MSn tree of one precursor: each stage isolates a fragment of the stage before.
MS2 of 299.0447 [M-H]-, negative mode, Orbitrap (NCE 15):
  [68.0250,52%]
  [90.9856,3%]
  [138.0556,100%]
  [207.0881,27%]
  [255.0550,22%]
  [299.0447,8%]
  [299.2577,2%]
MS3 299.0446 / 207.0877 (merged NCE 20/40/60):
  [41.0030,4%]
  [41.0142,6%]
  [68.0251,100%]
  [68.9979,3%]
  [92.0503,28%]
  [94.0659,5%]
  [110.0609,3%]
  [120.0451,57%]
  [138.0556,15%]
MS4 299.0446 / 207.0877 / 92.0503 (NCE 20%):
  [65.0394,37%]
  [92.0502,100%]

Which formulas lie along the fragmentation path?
C10H11N4O5S-, minus CO3S gives C9H11N4O2-
Question: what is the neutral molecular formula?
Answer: C10H12N4O5S
Question: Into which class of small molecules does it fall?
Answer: Amino acids, peptides, and analogues
Question: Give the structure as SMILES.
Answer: CC1(Cn2ccnn2)C(C(=O)O)N2C(=O)CC2S1(=O)=O
Question: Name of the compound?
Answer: Tazobactam
